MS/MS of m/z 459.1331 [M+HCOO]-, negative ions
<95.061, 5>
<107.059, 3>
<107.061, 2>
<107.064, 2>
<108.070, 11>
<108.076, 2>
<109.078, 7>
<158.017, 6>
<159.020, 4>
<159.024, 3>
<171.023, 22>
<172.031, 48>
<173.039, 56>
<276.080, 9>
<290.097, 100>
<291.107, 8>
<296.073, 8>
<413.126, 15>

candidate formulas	C15H20ClF5N6 (-2.2 ppm), C20H22N4O4S (-3.1 ppm), C18H16F2N8O2 (-3.7 ppm), C15H17F3N8O3 (-6.5 ppm), C18H27ClN4OS2 (+8.2 ppm); 194 CHNOPSFCl formulas within 10 ppm
formula	C20H22N4O4S
precursor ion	C21H23N4O6S-
fragments	413.126 C20H21N4O4S-; 290.097 C14H16N3O2S-; 276.080 C13H14N3O2S-; 173.039 C6H9N2O2S-; 172.031 C6H8N2O2S-; 171.023 C6H7N2O2S-; 109.078 C6H9N2-; 108.070 C6H8N2-
neutral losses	CH2O2 (formic acid from the adduct) to 413.126
smiles	Cc1nn(CC(=O)NCc2ccco2)c(C)c1S(=O)(=O)N1CCc2ccccc21
instrument	Bruker timsTOF Pro 2
collision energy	40 eV
ccs	201.4
